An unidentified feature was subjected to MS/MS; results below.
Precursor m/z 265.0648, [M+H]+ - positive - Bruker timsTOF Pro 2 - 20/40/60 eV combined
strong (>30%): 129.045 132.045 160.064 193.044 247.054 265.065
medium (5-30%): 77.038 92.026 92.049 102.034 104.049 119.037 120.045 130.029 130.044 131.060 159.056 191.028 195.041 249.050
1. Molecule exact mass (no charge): 264.0569
2. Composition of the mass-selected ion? C12H13N2O3S+
3. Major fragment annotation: 247.054 C12H11N2O2S+; 193.044 C9H9N2OS+; 191.028 C9H7N2OS+; 160.064 C9H8N2O+; 159.056 C9H7N2O+; 130.029 C8H4NO+; 129.045 C8H5N2+; 77.038 C6H5+
4. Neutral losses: H2O (water) to 247.054; C3H6O2 (C3H6O2 (methyl acetate or propionic acid)) to 191.028
5. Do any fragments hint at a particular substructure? 77.038 = phenyl
6. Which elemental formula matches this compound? C12H12N2O3S
7. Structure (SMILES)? C(CSCc1nc2ccccc2c(=O)[nH]1)C(=O)O
